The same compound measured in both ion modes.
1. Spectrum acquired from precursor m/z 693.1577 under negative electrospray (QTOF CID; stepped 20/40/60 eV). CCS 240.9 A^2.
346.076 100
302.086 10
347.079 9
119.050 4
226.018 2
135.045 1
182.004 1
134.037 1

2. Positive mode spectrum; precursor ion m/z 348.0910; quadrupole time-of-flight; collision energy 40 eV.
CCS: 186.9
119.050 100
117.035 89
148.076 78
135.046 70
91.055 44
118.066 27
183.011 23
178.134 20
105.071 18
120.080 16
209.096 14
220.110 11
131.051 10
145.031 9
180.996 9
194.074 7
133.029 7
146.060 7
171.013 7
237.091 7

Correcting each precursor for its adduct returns 347.0825 from 693.1577 as [2M-H]-, 347.0837 from 348.0910 as [M+H]+.
formula: C17H17NO5S
fragments: from the [2M-H]- precursor, 346.076 C17H16NO5S-, 302.086 C16H16NO3S-, 119.050 C8H7O-
smiles: O=C(O)c1cccc(CCNS(=O)(=O)c2ccc3c(c2)CCO3)c1
